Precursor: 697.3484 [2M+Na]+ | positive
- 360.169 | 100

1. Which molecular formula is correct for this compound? C20H23N3O2
2. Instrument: Bruker timsTOF Pro 2
3. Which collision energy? stepped 20/40/60 eV
4. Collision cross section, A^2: 274.0
